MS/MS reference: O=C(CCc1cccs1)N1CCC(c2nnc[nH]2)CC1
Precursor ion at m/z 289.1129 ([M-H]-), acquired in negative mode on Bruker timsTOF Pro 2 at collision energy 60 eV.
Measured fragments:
strong (>30%): 94.0409 [C4H4N3-] 107.0485 [C7H7O-] 149.0834 [C7H9N4-] 151.0990 [C7H11N4-]
medium (5-30%): 108.0572 [C5H6N3-] 120.0567 [C6H6N3-] 121.0515 [C5H5N4-] 122.0727 [C6H8N3-]
weak (<5%): 81.0333 [C5H5O-] 95.0489 [C6H7O-] 106.0408 [C5H4N3-] 111.0273 [C6H7S-] 134.0730 [C7H8N3-]
Collision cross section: 176.1
